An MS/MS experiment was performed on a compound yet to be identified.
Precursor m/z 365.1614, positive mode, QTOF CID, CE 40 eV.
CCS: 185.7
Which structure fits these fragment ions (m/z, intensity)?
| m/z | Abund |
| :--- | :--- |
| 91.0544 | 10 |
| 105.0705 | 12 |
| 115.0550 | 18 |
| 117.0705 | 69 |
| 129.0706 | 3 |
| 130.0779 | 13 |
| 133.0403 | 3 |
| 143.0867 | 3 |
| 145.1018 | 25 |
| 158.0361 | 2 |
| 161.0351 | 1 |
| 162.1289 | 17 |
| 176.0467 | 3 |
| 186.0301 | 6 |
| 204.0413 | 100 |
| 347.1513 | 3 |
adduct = [M+H]+
formula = C20H20N4O3
smiles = Cc1ccccc1C1(CNC(=O)c2cc(C)c3c(=O)[nH]c(O)nc3n2)CC1
